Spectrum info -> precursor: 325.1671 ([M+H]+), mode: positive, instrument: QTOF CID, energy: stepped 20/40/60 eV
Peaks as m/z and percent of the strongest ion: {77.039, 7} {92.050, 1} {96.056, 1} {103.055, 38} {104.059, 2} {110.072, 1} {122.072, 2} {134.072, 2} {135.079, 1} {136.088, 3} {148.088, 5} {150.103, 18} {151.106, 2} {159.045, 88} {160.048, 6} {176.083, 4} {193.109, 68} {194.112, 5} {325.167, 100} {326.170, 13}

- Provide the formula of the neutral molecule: C18H20N4O2
- Output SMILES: Cc1nc(C2CCCN(C(=O)c3cc4c(C)cccc4o3)C2)n[nH]1
